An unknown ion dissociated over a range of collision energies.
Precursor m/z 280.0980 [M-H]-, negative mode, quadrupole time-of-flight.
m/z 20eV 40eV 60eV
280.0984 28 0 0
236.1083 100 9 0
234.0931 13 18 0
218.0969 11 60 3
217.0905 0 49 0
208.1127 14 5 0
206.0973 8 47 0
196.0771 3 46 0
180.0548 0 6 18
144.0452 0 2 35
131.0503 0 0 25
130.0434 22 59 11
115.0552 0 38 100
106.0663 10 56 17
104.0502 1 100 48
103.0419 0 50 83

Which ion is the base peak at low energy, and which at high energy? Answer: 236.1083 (C16H14NO-) and 115.0552 (C9H7-), respectively.
fragments	236.1083 C16H14NO-, 234.0931 C16H12NO-, 218.0969 C16H12N-, 217.0905 C16H11N-, 208.1127 C15H14N-, 206.0973 C15H12N-, 144.0452 C9H6NO-, 131.0503 C9H7O-
formula	C17H15NO3
smiles	Cc1ccc(NC(=O)C2Cc3ccccc32)cc1C(=O)O
